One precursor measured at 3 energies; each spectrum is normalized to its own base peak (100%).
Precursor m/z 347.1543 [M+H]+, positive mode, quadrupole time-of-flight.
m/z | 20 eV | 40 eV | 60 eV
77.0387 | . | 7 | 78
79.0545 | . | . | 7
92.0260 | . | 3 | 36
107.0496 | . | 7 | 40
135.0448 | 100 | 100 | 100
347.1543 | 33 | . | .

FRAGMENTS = 135.0448 C8H7O2+; 107.0496 C7H7O+; 77.0387 C6H5+
FORMULA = C17H22N4O2S
SMILES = CCc1nsc(N2CCCN(C(=O)c3ccc(OC)cc3)CC2)n1
